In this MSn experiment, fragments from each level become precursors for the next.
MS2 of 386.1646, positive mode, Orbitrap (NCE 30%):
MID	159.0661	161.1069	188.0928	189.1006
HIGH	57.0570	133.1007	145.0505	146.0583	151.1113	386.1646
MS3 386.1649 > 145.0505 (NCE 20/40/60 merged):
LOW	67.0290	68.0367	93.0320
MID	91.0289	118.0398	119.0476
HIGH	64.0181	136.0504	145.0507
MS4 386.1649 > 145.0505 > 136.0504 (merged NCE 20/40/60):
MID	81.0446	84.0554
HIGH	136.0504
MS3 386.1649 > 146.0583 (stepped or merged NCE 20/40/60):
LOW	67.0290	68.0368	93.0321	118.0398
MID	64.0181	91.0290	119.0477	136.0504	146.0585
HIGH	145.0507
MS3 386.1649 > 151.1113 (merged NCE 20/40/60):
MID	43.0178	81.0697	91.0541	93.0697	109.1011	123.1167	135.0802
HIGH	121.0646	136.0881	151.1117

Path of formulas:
C19H24N5O2S+ -(C12H19NO2S)-> C7H5N4+
C19H24N5O2S+ -(C12H18NO2S)-> C7H6N4+
- What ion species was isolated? [M+H]+
- Chemical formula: C19H23N5O2S
- Connectivity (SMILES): Cc1cc(C)c(C)c(S(=O)(=O)N(C)C2CN(c3nccnc3C#N)C2)c1C
